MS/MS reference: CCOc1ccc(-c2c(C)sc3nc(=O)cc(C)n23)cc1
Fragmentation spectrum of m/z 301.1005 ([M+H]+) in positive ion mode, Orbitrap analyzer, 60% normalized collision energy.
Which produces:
67.0178 274
84.0443 147
131.0492 261
132.0570 598
160.0883 999
163.0214 129
165.0370 374
175.0090 207
190.0323 514
207.0590 310
231.0592 167
235.0905 192
243.0591 210
244.0670 142
259.0905 188
273.0699 238
